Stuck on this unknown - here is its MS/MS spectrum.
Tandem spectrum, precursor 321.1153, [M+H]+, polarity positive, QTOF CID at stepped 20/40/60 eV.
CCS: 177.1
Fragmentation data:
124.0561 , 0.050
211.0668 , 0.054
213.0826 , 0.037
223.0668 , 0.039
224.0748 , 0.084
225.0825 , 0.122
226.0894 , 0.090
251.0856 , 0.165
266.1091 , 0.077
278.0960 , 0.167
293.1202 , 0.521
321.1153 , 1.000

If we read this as [M+H]+, the neutral should be 321.1153 - 1.0073 = 320.1080 Da.
Mass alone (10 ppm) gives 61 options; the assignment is C18H13FN4O, error +2.1 ppm, RDBE 14.
Subformula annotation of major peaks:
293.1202 C17H14FN4+, loss of carbon monoxide (CO)
226.0894 C14H11FN2+, loss of C4H3N2O
225.0825 C14H10FN2+, loss of C4H4N2O
224.0748 C14H9FN2+, loss of C4H5N2O
223.0668 C14H8FN2+, loss of C4H6N2O
213.0826 C13H10FN2+, loss of C5H4N2O
211.0668 C13H8FN2+, loss of C5H6N2O
Structure: Cn1c(-c2ccc(Oc3cnccn3)cc2)nc2c(F)cccc21 (C18H13FN4O).
